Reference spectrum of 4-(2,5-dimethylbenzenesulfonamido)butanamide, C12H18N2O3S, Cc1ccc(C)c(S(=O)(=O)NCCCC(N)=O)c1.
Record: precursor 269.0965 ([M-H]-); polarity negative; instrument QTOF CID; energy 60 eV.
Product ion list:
LARGE (above 30% of base peak) | 78.9733 [HNO2S-] 79.9813 [H2NO2S-]
MEDIUM (5-30%) | 61.9710 [NOS-] 63.9628 [O2S-] 77.9658 [NO2S-] 121.0658 184.0439 [C8H10NO2S-]
SMALL (below 5%) | 105.0695 [C8H9-] 120.0841
